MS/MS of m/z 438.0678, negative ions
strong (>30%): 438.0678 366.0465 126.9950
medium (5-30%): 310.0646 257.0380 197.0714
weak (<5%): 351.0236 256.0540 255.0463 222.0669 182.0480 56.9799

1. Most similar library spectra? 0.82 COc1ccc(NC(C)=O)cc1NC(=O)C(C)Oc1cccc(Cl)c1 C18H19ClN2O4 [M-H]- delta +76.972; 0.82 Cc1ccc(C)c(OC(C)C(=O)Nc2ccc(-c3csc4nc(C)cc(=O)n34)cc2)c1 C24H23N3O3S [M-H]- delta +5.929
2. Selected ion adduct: [M-H]-
3. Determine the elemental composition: C22H18ClN3O3S
4. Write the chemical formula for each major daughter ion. 366.0465 C19H13ClN3OS-; 257.0380 C15H10ClO2-; 126.9950 C6H4ClO-
5. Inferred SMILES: N1(C)C(=O)c2cccnc2Sc2cc(NC(=O)C(C)Oc3cccc(Cl)c3)ccc21
6. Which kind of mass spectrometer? Orbitrap ID-X
7. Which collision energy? merged NCE 20/30/60
